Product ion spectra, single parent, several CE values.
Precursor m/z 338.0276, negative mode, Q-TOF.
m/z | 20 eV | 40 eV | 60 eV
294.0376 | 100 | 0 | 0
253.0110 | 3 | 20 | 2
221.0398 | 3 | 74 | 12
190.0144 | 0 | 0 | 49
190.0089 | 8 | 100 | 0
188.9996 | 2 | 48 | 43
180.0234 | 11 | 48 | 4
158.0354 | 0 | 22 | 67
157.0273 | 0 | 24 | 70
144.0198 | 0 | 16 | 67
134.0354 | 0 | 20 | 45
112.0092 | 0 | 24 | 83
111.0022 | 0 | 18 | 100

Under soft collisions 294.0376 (C12H12N3O2S2-) leads; under hard collisions 111.0022 (C4H3N2S-) leads.
ADDUCT: [M-H]-
FORMULA: C13H13N3O4S2
SMILES: O=C(O)c1csc(CNC(=O)c2csc(C3CCCO3)n2)n1
NAME: 2-({[2-(oxolan-2-yl)-1,3-thiazol-4-yl]formamido}methyl)-1,3-thiazole-4-carboxylic acid
